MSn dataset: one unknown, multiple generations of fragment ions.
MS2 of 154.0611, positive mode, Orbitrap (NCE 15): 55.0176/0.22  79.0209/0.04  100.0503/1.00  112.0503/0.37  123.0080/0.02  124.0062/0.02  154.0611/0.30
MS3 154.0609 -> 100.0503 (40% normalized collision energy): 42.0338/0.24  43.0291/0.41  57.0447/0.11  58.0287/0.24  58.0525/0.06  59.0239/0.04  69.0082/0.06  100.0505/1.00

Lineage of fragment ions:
C6H8N3O2+ -(C3H2O)-> C3H6N3O+
Q: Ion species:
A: [M+H-H2O]+
Q: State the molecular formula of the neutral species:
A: C6H9N3O3
Q: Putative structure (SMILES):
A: Cn1cnn(CCC(=O)O)c1=O
